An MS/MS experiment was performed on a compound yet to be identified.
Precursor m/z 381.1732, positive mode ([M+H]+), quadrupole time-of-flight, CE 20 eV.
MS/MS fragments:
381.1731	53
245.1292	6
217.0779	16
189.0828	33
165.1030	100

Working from [M+H]+: M = 381.1732 - 1.0073 = 380.1659 Da.
Taking C21H21FN4O2 from the 93 candidates at 10 ppm (+2.8 ppm error, RDBE 13).
Going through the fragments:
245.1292 C14H17N2O2+, loss of C7H5FN2
217.0779 C12H10FN2O+, loss of C9H12N2O
189.0828 C11H10FN2+, loss of C10H12N2O2
Suggested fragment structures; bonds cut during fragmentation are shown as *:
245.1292 *CCC(C*)C(=O)N(C)c1ccc(NC(C)=O)cc1
217.0779 *C(=O)C1CCN(c2ccc(C#N)cc2F)C1
189.0828 *C1CCN(c2ccc(C#N)cc2F)C1
Note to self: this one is c1cc(NC(C)=O)ccc1N(C)C(=O)C1CCN(c2ccc(C#N)cc2F)C1, C21H21FN4O2.
